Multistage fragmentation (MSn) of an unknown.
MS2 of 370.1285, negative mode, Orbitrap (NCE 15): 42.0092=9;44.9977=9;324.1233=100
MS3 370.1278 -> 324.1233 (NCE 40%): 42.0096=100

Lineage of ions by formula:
C15H21ClN5O4- -(CH2O2)-> C14H19ClN5O2-
Q: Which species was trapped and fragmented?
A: [M+HCOO]-
Q: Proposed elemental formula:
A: C14H20ClN5O2
Q: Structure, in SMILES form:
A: C(CCC)n1nnnc1NCc1cc(Cl)c(OC)c(OC)c1
Q: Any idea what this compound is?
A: 1-butyl-N-(3-chloro-4,5-dimethoxybenzyl)-1H-tetrazol-5-amine
